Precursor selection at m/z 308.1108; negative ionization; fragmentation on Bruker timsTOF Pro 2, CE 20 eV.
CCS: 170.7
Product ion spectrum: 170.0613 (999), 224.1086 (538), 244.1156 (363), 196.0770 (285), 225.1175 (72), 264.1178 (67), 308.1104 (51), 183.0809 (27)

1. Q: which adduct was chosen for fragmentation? [M-H]-
2. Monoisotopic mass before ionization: 309.1176
3. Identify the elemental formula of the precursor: C16H16F2NO3-
4. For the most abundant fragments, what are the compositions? 224.1086 C15H14NO-; 196.0770 C13H10NO-; 170.0613 C11H8NO-
5. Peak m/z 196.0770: C13H10NO-
6. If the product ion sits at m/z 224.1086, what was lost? CH2F2O2
7. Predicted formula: C16H17F2NO3
8. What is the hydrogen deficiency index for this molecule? 8
9. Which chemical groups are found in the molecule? carboxylic acid; tertiary amine; benzene ring; furan
10. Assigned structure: O=C(O)c1oc2ccccc2c1CN(CC(F)F)C1CCC1
